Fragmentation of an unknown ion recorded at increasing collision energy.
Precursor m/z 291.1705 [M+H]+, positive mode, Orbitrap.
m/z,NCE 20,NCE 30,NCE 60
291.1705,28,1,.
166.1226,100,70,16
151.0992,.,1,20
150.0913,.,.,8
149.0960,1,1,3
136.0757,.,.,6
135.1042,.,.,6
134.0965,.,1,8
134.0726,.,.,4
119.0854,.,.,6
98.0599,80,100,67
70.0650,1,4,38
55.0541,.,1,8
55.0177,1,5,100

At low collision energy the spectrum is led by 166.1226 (C10H16NO+); at high energy, 55.0177 (C3H3O+) takes over.
{"fragments": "166.1226 C10H16NO+; 151.0992 C9H13NO+; 98.0599 C5H8NO+; 70.0650 C4H8N+; 55.0177 C3H3O+", "formula": "C16H22N2O3", "smiles": "O=C(Nc1c(C)cc(OC)c(C)c1C)C1CCCC(=O)N1"}
